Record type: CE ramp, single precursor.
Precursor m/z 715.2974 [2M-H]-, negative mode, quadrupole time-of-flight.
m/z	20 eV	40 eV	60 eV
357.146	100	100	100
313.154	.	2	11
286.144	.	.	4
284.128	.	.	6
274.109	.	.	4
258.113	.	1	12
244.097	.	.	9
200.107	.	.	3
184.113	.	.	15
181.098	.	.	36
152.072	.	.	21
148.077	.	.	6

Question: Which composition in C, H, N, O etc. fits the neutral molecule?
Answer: C19H22N2O5
Question: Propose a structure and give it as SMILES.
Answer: Cc1cc(C2(NC(=O)CCc3ccc(C(=O)O)cc3)CCOCC2)on1
